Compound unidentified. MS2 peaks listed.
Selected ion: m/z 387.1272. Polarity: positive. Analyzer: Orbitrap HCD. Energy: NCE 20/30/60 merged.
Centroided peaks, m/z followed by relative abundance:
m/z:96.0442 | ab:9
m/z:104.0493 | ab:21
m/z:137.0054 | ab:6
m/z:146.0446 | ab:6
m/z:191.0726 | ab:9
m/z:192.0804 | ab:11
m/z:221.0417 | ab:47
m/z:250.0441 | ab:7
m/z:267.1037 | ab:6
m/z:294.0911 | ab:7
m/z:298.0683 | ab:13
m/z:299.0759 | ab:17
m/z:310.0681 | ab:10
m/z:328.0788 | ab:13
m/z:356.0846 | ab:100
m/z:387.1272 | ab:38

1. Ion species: [M+H]+
2. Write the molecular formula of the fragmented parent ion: C22H19N4OS+
3. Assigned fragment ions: 356.0846 C21H14N3OS+, 250.0441 C14H8N3S+, 137.0054 C7H5OS+, 104.0493 C7H6N+
4. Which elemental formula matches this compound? C22H18N4OS
5. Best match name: Axitinib
6. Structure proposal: CNC(=O)c1ccccc1Sc1ccc2c(C=Cc3ccccn3)n[nH]c2c1
